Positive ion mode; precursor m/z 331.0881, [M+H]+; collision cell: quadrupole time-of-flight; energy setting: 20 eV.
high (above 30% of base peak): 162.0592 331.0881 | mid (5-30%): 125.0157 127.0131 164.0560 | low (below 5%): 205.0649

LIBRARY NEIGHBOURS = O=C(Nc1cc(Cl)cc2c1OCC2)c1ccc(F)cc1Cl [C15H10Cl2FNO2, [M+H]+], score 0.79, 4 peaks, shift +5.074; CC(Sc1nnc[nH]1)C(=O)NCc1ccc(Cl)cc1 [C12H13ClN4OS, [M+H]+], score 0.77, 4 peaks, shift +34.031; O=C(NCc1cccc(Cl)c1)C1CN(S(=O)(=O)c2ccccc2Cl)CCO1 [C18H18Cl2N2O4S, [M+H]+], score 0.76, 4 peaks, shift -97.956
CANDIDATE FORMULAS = C14H19ClN2O3S (+1.0 ppm), C23H10N2O (+4.6 ppm), C14H22Cl2F2S (+6.3 ppm), C10H15ClN8OS (+9.1 ppm), C12H12F2N4O5 (+9.8 ppm); 84 CHNOPSFCl formulas within 10 ppm
FORMULA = C14H19ClN2O3S
PRECURSOR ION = C14H20ClN2O3S+
FRAGMENTS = 205.0649 C7H13N2O3S+, 162.0592 C6H12NO2S+, 125.0157 C7H6Cl+
DIAGNOSTIC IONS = 125.0157 = chlorobenzyl
RDBE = 6
SMILES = O=C(CN1CCCS(=O)(=O)CC1)NCc1ccc(Cl)cc1
NAME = N-[(4-chlorophenyl)methyl]-2-(1,1-dioxo-1lambda6,4-thiazepan-4-yl)acetamide
